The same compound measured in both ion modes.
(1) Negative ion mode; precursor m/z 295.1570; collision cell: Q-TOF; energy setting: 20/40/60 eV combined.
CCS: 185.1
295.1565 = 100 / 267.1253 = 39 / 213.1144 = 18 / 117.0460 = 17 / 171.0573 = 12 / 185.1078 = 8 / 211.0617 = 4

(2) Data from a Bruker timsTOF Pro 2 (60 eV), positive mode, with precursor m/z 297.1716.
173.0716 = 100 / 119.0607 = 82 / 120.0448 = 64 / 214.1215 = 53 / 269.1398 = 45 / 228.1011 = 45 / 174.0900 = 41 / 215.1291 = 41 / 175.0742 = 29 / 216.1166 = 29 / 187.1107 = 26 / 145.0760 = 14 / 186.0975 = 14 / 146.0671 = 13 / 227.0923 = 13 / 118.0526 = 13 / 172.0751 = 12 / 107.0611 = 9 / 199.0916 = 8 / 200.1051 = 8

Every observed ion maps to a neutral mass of 296.1643 from 295.1570 as [M-H]-; 296.1643 from 297.1716 as [M+H]+.
formula: C17H20N4O
fragments: from the [M-H]- precursor, 267.1253 C15H15N4O-; 213.1144 C12H13N4-; 211.0617 C11H7N4O-
smiles: c1cc(-c2nnc3n2CCCC3)ccc1NC(=O)C1CCC1
